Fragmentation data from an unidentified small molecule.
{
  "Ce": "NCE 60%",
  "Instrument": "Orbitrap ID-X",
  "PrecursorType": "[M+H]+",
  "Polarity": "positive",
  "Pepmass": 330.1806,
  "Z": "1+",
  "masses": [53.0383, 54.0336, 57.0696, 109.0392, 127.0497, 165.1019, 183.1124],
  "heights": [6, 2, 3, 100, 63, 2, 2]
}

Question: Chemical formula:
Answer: C18H23N3O3
Question: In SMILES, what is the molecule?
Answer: CCC(C)n1nc(C(=O)N2CCOc3ccc(OC)cc32)cc1C
